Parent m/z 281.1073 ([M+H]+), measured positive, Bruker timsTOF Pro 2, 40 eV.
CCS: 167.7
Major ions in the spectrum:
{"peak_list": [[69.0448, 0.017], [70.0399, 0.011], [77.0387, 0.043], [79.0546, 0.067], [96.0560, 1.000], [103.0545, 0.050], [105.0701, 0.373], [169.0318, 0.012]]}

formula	C12H16N4O2S
smiles	Cc1ccc(S(=O)(=O)NC(C)c2nc[nH]n2)cc1C
